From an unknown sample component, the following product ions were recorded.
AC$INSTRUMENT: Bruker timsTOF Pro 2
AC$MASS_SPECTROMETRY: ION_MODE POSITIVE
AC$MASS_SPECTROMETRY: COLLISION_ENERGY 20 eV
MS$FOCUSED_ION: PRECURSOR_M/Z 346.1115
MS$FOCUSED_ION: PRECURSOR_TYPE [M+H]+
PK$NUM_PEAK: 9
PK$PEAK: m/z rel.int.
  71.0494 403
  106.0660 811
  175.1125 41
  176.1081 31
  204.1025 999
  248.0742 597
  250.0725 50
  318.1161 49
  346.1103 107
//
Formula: C18H19NO4S
Smiles: O=C(Nc1ccccc1CS(=O)(=O)c1ccccc1)C1CCCO1
